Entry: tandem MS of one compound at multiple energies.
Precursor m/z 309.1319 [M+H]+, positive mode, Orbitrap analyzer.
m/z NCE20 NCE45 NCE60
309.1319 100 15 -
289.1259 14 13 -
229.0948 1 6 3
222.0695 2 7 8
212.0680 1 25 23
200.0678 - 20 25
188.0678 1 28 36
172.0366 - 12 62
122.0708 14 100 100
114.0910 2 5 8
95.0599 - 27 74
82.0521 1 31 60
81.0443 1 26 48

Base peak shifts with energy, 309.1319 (C15H16F3N4+) first, then 122.0708 (C6H8N3+) at the top of the ramp.
{"formula": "C15H15F3N4", "smiles": "FC(F)(F)c1cccc(N2CCN(c3cnccn3)CC2)c1"}
